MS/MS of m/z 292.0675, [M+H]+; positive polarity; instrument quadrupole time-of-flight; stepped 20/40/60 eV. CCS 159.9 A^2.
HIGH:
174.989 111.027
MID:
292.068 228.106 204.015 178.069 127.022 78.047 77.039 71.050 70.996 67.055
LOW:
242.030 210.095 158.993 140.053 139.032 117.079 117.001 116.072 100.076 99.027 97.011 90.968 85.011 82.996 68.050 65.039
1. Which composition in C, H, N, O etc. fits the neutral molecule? C11H17NO4S2
2. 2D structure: COCC1(O)CN(S(=O)(=O)c2cc(C)sc2C)C1
